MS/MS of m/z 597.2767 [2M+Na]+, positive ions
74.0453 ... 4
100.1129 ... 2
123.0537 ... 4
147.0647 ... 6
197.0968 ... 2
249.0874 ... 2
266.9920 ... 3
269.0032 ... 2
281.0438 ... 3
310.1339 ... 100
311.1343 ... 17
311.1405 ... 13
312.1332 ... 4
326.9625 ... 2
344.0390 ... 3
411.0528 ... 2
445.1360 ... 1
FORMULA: C16H18FN3O
RDBE: 9
GROUPS: amide; benzene ring; aryl fluoride
SMILES: Cc1nc2cc(F)cc(C(=O)N(C)CC3CC3)c2nc1C
INSTRUMENT: Bruker timsTOF Pro 2
COLLISION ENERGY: 60 eV
CCS: 233.3
